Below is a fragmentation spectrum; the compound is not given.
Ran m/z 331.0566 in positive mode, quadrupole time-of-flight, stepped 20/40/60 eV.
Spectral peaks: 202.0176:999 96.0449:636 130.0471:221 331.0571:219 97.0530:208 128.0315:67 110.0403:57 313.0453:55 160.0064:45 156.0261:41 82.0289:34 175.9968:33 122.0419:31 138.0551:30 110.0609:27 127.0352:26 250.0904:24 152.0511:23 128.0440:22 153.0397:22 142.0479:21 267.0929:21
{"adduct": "[M+H]+", "formula": "C13H12F2N2O4S", "smiles": "Fc1ccc(NC(=O)CS(=O)(=O)Cc2cc(C)no2)c(F)c1"}
